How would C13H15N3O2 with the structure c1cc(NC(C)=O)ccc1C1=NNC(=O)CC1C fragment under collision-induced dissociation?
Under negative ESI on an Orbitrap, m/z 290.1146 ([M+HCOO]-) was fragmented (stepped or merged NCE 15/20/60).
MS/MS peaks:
| 244.1083 | 100 |
| 201.0901 | 7 |
| 159.0923 | 5 |
| 117.0455 | 3 |
| 68.0012 | 2 |
| 44.9977 | 21 |
| 41.9981 | 6 |
